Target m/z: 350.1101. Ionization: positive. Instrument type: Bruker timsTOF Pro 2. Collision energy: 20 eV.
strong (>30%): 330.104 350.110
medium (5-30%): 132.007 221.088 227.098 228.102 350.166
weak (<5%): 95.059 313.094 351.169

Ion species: [M+Na]+
Which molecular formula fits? C15H16F3N3O2
Inferred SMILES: CCCNc1ccc(C(F)(F)F)cc1NC(=O)Cc1ccon1
